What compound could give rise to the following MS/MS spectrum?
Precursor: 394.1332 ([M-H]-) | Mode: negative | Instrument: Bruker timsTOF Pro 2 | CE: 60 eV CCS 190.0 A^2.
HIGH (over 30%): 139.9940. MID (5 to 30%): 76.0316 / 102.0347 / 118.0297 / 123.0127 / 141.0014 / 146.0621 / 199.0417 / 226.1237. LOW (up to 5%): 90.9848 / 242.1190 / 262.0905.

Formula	C19H25NO6S
Smiles	COCCS(=O)(=O)c1ccc(C(=O)N2C(C(=O)O)CC3CCCCC32)cc1
Name	1-[4-(2-methoxyethanesulfonyl)benzoyl]-octahydro-1H-indole-2-carboxylic acid
